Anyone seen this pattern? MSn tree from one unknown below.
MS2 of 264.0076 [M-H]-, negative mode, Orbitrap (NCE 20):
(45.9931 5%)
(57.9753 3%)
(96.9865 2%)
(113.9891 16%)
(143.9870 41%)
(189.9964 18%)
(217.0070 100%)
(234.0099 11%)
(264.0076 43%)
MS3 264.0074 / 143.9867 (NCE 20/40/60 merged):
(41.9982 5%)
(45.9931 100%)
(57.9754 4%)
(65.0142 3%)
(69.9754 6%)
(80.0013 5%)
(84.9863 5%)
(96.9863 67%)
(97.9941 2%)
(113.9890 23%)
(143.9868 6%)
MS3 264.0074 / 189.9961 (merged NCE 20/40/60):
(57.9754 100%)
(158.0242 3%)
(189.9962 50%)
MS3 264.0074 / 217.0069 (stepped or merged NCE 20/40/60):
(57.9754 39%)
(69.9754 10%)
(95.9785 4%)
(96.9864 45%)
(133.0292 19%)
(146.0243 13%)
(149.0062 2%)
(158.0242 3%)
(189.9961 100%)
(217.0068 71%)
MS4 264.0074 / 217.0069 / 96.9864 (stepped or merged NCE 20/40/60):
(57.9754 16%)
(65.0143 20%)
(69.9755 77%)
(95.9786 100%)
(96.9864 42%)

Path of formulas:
C10H6N3O4S-, minus C7H4O2 gives C3H2N3O2S-
C10H6N3O4S-, minus HNO2 gives C10H5N2O2S-, minus C7H4O2 gives C3HN2S-
Q: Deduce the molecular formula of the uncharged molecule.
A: C10H7N3O4S
Q: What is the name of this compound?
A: Tizoxanide
Q: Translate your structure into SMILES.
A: O=C(Nc1ncc([N+](=O)[O-])s1)c1ccccc1O
